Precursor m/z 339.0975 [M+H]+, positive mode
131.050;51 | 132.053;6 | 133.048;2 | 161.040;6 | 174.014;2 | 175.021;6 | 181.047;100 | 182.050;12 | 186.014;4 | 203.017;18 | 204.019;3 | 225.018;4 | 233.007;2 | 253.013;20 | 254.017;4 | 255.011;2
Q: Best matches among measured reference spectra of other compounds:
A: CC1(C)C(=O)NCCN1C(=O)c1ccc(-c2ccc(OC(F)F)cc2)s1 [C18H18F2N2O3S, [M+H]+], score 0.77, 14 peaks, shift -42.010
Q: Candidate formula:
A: C16H16F2N2O2S
Q: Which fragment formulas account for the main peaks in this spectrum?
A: 253.013 C12H7F2O2S+; 225.018 C11H7F2OS+; 203.017 C11H7O2S+; 175.021 C10H7OS+
Q: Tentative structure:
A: O=C(NC1CCNC1)c1ccc(-c2ccc(OC(F)F)cc2)s1
Q: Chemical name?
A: 5-[4-(difluoromethoxy)phenyl]-N-(pyrrolidin-3-yl)thiophene-2-carboxamide
Q: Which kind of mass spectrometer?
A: Bruker timsTOF Pro 2
Q: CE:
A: 60 eV
Q: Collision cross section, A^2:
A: 186.5
